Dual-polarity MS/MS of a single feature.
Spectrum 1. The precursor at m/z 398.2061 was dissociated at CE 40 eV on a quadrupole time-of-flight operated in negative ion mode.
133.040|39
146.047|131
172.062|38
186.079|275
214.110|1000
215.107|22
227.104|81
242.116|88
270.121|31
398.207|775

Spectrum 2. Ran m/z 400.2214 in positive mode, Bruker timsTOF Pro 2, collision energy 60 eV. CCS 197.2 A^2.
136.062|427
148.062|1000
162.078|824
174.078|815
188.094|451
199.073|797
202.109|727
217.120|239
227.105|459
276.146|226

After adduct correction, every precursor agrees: 399.2134 from 398.2061 as [M-H]-; 399.2141 from 400.2214 as [M+H]+.
Formula	C18H25N9O2
Fragments	from the [M+H]+ precursor, 202.109 C10H12N5+, 188.094 C9H10N5+, 174.078 C8H8N5+, 162.078 C7H8N5+, 148.062 C6H6N5+
Smiles	OCC1(Cn2cnc3c(N4CCCC(c5nnn[nH]5)C4)ncnc32)CCOCC1
